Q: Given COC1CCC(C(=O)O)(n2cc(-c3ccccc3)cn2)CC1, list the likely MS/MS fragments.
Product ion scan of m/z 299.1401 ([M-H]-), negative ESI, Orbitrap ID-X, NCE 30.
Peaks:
143.0608 0.03
169.0767 0.16
223.1239 0.06
228.1392 0.04
255.1504 1.00
